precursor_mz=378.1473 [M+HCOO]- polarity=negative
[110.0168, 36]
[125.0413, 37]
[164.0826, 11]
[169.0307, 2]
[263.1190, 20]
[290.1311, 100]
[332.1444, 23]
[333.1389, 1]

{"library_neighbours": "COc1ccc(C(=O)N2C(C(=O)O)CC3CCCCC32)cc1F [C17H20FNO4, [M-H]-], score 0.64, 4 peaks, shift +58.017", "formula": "C17H20FN3O3", "neutral_losses": "CH2O2 (formic acid from the adduct) to 332.1444", "smiles": "COc1cc(C(=O)NC2CCC(Cc3nnc(C)o3)C2)ccc1F", "instrument": "Bruker timsTOF Pro 2", "collision_energy": "40 eV", "ccs": "190.1"}
